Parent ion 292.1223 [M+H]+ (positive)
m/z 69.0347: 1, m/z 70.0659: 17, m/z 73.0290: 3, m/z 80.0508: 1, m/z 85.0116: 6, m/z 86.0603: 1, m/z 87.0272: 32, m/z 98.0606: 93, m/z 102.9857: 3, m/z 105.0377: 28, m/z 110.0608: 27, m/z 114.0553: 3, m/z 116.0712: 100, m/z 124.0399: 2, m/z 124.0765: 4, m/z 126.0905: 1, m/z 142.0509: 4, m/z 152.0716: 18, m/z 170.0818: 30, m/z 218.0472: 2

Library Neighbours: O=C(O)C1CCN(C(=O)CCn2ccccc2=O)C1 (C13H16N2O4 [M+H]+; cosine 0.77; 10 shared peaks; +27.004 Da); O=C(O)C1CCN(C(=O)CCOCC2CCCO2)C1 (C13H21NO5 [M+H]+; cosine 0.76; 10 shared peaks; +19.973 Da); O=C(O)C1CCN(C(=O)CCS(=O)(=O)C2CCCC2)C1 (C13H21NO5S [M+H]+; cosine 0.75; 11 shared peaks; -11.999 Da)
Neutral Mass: 291.1140
Formula: C12H21NO5S
Smiles: CC(C)CS(=O)(=O)CCC(=O)N1CCC(C(=O)O)C1
Instrument: Bruker timsTOF Pro 2
Collision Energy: 40 eV
Ccs: 167.2
